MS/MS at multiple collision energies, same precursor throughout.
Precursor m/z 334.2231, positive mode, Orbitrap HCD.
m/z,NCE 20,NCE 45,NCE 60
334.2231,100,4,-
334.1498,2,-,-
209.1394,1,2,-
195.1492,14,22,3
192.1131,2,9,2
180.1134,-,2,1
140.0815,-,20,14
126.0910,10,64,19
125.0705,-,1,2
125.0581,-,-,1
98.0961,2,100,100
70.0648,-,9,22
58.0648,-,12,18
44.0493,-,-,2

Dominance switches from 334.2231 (C17H28N5O2+) to 98.0961 (C6H12N+) across the collision energy range.
- Give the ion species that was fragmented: [M+H]+
- Major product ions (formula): 195.1492 C11H19N2O+, 140.0815 C6H10N3O+, 126.0910 C7H12NO+, 98.0961 C6H12N+, 70.0648 C4H8N+, 58.0648 C3H8N+
- Which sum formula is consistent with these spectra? C17H27N5O2
- Structure, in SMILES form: c1cc(OC2CCN(C(=O)C3CCCN(C)C3)C2)nnc1N(C)C
- Proper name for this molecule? (3-((6-(dimethylamino)pyridazin-3-yl)oxy)pyrrolidin-1-yl)(1-methylpiperidin-3-yl)methanone
